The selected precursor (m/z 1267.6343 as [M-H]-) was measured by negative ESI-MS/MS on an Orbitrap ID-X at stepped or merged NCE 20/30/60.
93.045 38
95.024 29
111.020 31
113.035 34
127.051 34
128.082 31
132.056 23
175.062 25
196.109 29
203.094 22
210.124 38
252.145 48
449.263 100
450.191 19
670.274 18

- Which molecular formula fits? C59H84N18O14
- Index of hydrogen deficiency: 27
- Chemical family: Carboxylic acids and derivatives / Amino acids, peptides, and analogues
- Canonical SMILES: N(C(=O)C(Cc1c[nH]c2ccccc12)NC(=O)C(Cc1cnc[nH]1)NC(=O)C1CCC(=O)N1)C(CO)C(=O)NC(Cc1ccc(O)cc1)C(=O)NC(COC(C)(C)C)C(=O)NC(CC(C)C)C(=O)NC(CCCN=C(N)N)C(=O)N1CCCC1C(=O)NNC(N)=O
- Assigned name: goserelin
